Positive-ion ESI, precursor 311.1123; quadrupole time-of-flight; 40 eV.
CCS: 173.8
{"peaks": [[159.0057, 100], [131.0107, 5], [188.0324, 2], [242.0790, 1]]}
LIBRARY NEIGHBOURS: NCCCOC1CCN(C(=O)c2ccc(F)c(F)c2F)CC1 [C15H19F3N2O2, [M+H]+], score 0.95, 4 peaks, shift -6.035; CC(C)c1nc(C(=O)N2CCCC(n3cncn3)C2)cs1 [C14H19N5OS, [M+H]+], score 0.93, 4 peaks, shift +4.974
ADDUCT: [M+H]+
FORMULA: C14H13F3N4O
GROUPS: amide, benzene ring, piperidine, aryl fluoride
SMILES: O=C(c1cc(F)c(F)cc1F)N1CCC(n2ccnn2)CC1
